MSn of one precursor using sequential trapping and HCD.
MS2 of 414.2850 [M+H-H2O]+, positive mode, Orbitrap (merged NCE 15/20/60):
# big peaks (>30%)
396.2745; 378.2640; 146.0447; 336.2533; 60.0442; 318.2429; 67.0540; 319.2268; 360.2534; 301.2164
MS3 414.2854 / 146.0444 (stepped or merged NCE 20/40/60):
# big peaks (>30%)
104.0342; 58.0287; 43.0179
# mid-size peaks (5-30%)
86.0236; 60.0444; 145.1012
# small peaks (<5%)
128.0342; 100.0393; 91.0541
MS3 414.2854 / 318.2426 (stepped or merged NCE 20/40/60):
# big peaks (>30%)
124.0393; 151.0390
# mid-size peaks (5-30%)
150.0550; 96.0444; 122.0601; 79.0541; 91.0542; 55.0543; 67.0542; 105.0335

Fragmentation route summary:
C22H40NO6+, minus C17H32O2 gives C5H8NO4+
C22H40NO6+, minus C2H8O4 gives C20H32NO2+
{"formula": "C22H41NO7", "class": "Lipids and lipid-like molecules > Fatty Acyls > Fatty acids and conjugates", "name": "Fumifungin", "smiles": "CCCCCCC(O)CCCCCCC=CC(O)C(OC(C)=O)C(O)C(N)C(=O)O"}
